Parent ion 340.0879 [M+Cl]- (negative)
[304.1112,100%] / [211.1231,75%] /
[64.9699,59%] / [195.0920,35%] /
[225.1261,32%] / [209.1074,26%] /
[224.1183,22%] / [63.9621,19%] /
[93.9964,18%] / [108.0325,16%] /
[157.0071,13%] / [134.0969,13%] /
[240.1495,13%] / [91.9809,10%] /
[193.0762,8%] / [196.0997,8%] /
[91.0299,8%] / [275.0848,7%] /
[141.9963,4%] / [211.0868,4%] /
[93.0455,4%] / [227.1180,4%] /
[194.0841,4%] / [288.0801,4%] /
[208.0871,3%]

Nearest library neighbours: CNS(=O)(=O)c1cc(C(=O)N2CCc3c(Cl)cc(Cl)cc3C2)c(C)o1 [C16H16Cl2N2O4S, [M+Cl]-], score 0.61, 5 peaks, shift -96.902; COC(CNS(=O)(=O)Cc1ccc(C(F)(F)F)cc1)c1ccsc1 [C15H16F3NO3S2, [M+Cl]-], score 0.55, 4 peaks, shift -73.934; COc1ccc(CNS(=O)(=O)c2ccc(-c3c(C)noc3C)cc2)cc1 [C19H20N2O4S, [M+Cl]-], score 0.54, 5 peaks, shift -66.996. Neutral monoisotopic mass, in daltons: 305.1198. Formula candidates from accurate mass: C8H16FN9OS (+0.8 ppm), C16H20NO3P (+1.4 ppm), C13H21FNO4P (-2.4 ppm), C15H16FN3O3 (+3.0 ppm), C15H19N3O2S (-4.3 ppm); 18 CHNOPSFCl formulas within 5 ppm. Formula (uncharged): C15H19N3O2S. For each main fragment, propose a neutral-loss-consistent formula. 304.1112 C15H18N3O2S-, 211.1231 C14H15N2-, 64.9699 HO2S-. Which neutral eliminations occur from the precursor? ClH (hydrogen chloride) to 304.1112. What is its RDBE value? 8. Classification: Pyridinesulfonamides. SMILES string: CNS(=O)(=O)c1cccnc1Nc1cccc(C(C)C)c1. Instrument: Orbitrap ID-X, MSn scans merged into one pseudo-MS2. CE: NCE 15/20/40/60 merged.
